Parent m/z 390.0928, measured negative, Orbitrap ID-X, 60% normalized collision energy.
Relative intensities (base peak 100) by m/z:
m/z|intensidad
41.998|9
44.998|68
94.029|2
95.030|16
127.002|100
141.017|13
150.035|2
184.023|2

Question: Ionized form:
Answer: [M+HCOO]-
Question: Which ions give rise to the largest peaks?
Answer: 141.017 C7H6FS-; 127.002 C6H4FS-; 95.030 C6H4F-
Question: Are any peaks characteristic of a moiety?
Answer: 41.998 = cyanate
Question: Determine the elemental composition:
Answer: C17H16FN3O2S
Question: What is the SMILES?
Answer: Cn1nccc1-c1ccc(CNC(=O)CSc2ccc(F)cc2)o1
